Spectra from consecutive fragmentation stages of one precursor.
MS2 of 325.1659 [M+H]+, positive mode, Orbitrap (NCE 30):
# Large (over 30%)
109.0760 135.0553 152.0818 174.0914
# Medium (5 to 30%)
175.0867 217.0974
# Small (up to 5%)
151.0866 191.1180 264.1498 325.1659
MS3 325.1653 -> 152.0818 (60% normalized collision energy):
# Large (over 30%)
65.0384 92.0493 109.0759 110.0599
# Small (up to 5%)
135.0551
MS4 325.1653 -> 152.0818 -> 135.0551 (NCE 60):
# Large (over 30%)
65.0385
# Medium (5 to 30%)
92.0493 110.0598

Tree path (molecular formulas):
C18H21N4O2+ -(C11H11NO)-> C7H10N3O+ -(H3N)-> C7H7N2O+
{"formula": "C18H20N4O2", "smiles": "Cc1ccc(N2CC(NC(=O)Nc3cccc(C)n3)CC2=O)cc1"}
